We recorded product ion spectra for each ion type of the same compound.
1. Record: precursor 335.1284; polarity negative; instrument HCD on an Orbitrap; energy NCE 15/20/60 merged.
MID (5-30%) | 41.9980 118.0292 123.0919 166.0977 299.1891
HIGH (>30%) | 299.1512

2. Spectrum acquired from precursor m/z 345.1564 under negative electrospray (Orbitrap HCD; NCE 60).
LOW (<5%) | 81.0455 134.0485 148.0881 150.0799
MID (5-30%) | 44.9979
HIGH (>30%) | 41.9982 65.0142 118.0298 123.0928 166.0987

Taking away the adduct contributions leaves 300.1590 from 335.1284 as [M+Cl]-, 300.1582 from 345.1564 as [M+HCOO]-.
Determine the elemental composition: C16H20N4O2
Q: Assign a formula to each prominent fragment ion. from the [M+HCOO]- precursor, 166.0987 C8H12N3O-, 123.0928 C7H11N2-, 118.0298 C7H4NO-, 65.0142 C3HN2-, 41.9982 CNO-
Structure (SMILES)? c1cc(C=NNC(=O)c2cc(C(C)(C)C)[nH]n2)ccc1OC
